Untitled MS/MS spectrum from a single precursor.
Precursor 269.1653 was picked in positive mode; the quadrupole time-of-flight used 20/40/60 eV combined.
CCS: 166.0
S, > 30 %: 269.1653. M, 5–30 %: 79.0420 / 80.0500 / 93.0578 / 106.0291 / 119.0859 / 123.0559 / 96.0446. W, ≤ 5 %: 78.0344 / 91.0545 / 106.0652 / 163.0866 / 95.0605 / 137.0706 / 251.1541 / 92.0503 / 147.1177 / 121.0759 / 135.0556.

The [M+H]+ assignment implies a neutral mass of 269.1653 - 1.0073 = 268.1580 Da.
The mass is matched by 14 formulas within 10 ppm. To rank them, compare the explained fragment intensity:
C17H20N2O +1.7 ppm, 100%
C14H21FN2O2 -2.5 ppm, 99%
C10H17FN8 +7.5 ppm, 73%
Tie-break: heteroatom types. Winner C17H20N2O (+1.7 ppm, RDBE 9); runner-up C14H21FN2O2 needs more element kinds.
Sub-formulas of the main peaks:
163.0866 C9H11N2O+, loss of C8H10
123.0559 C6H7N2O+, loss of C11H14
119.0859 C9H11+, loss of C8H10N2O
106.0291 C6H4NO+, loss of C11H17N
95.0605 C5H7N2+, loss of C12H14O
91.0545 C7H7+, loss of C10H14N2O; benzyl/tropylium
80.0500 C5H6N+, loss of C12H15NO
79.0420 C5H5N+, loss of C12H16NO
78.0344 C5H4N+, loss of C12H17NO
Substructures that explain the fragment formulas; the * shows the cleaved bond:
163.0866 *CCCNC(=O)c1ccncc1
123.0559 *NC(=O)c1ccncc1
119.0859 *Cc1ccc(C)cc1C
106.0291 *C(=O)c1ccncc1
Candidate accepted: Cc1ccc(CCCNC(=O)c2ccncc2)c(C)c1, C17H20N2O.
